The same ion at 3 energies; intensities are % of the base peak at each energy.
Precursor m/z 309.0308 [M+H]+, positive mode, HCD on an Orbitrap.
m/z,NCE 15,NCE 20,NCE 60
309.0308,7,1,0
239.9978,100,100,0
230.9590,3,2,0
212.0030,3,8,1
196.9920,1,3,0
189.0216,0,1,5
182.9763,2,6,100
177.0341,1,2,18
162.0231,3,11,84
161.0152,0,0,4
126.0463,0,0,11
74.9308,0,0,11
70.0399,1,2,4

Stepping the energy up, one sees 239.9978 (C11H8Cl2NO+) lose its lead to 182.9763 (C9H5Cl2+).
- what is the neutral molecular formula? C13H10Cl2N4O
- Deduced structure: Clc1ccc(Cl)c(-c2ccc(CNn3cnnc3)o2)c1
